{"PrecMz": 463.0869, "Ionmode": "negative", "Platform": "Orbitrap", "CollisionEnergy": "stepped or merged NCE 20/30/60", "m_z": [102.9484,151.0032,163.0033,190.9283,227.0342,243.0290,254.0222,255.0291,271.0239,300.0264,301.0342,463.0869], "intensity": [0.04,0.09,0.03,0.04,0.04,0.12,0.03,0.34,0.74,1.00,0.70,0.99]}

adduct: [M-H]-
neutral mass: 464.0955
formula: C21H20O12
rdbe: 12
np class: Shikimates and Phenylpropanoids > Flavonoids
groups: phenol; alcohol; glycoside; benzene ring
smiles: O=c1c(OC2OC(CO)C(O)C(O)C2O)c(-c2ccc(O)c(O)c2)oc2cc(O)cc(O)c12
reported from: Hypericum perforatum, Malus pumila, Malus domestica and others
